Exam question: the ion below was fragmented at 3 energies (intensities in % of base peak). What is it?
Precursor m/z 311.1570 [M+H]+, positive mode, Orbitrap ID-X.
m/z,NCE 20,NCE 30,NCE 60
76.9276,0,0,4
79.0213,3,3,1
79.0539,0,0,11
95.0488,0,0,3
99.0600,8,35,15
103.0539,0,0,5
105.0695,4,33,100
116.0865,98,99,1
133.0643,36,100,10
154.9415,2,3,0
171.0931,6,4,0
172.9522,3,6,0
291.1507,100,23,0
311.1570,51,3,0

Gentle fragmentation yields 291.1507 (C16H20FN2O2+) as the main ion, while stronger fragmentation makes 105.0695 (C8H9+) the main ion.
{"fragments": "291.1507 C16H20FN2O2+; 133.0643 C9H9O+; 116.0865 C6H11FN+; 105.0695 C8H9+; 99.0600 C6H8F+; 79.0539 C6H7+", "formula": "C16H20F2N2O2", "smiles": "C1CC(F)(F)CCC1NC(=O)NCc1ccc2c(c1)COC2"}
